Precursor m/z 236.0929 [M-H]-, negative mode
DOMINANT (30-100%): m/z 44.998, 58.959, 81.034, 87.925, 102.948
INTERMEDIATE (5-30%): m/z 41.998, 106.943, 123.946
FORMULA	C12H15NO4
INSTRUMENT	Orbitrap ID-X
COLLISION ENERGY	NCE 60
